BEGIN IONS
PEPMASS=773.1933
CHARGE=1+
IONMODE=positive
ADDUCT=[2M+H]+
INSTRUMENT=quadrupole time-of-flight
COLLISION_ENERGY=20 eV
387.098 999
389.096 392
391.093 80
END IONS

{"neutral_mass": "386.0912", "formula": "C16H20Cl2N4O3"}
